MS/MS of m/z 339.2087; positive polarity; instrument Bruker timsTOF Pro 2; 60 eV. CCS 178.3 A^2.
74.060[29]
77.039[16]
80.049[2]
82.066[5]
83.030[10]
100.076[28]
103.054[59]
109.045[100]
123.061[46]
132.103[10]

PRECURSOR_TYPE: [M+H]+. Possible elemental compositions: C13H31ClN6S (-1.5 ppm), C18H27FN2O3 (+2.5 ppm), C10H26N8O5 (-3.5 ppm); 30 CHNOPSFCl formulas within 10 ppm. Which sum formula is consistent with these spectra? C18H27FN2O3. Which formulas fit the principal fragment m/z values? 132.103 C6H14NO2+, 109.045 C7H6F+, 100.076 C5H10NO+, 82.066 C5H8N+, 77.039 C6H5+, 74.060 C3H8NO+. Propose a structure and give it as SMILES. COCC1CN(C(=O)NC(c2cccc(F)c2)C(C)(C)C)CCO1.
